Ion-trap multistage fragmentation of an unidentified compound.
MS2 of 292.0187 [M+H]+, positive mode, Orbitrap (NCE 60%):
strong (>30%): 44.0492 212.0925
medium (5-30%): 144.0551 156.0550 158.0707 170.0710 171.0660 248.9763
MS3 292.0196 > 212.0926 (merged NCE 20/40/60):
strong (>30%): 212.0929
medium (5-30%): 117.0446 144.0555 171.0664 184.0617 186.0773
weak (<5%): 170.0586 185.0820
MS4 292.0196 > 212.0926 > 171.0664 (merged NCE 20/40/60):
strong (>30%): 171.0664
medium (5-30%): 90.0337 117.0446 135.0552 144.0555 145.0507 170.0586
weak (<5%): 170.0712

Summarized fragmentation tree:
C11H11BrN5+ -(BrH)-> C11H10N5+ -(C2H3N)-> C9H7N4+
Molecular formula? C11H10BrN5. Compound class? Benzodiazines. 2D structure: Brc1c(NC2=NCCN2)ccc2nccnc12. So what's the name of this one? brimonidine.
